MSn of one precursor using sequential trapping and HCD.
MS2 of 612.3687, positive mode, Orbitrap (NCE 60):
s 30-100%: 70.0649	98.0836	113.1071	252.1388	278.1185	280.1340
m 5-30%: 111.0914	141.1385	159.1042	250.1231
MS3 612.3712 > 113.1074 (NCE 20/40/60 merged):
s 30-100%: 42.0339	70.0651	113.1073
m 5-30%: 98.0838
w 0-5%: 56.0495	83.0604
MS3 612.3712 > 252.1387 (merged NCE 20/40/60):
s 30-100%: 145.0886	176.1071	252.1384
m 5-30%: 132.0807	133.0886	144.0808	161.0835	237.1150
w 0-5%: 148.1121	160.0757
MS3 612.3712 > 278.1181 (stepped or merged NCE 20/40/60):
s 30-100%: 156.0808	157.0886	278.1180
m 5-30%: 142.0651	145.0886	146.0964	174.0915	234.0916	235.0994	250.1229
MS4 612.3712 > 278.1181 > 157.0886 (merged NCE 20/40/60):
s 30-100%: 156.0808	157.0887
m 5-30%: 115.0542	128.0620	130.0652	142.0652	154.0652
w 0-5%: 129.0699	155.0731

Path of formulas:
C37H47FN5O2+ -(C31H34FN3O2)-> C6H13N2+
C37H47FN5O2+ -(C20H29FN4O)-> C17H18NO+
C37H47FN5O2+ -(C19H31FN4)-> C18H16NO2+ -(C7H5O2)-> C11H11N+
- Ionized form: [M+H]+
- Neutral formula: C37H46FN5O2
- Structure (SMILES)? c1cc2c(cc1Oc1cccc(C(=O)N3CCN(CCc4ccc(F)cc4)CC3)c1)c(C)c(C)n2CCCN1CCN(C)CC1
